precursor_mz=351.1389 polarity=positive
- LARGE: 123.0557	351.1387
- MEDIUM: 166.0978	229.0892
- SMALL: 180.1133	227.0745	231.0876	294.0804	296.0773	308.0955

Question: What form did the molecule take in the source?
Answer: [M+H]+
Question: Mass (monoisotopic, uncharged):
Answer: 350.1310
Question: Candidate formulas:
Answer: C17H20ClFN4O (+1.9 ppm), C20H19ClN4 (+5.1 ppm), C20H18F4O (+6.4 ppm); 80 CHNOPSFCl formulas within 10 ppm
Question: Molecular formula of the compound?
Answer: C17H20ClFN4O
Question: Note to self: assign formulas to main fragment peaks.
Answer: 166.0978 C8H12N3O+, 123.0557 C6H7N2O+
Question: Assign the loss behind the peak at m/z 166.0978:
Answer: C9H9ClFN
Question: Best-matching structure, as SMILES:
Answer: Cc1[nH]nc(C(=O)N2CCN(c3ccc(Cl)c(F)c3)CC2C)c1C
Question: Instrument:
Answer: Bruker timsTOF Pro 2
Question: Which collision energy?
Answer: 20 eV
Question: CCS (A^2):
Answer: 185.8
